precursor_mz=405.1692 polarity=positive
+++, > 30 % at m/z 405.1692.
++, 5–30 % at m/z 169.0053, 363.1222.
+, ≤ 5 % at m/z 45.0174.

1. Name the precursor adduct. [M+H]+
2. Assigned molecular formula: C20H25ClN4O3
3. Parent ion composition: C20H26ClN4O3+
4. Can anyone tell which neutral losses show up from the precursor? C3H6 (propene) to 363.1222
5. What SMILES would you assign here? CCCOc1cc(N2CCN(C(=O)c3cc(Cl)ccc3OC)CC2)nc(C)n1
6. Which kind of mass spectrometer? Orbitrap ID-X
7. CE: NCE 20%
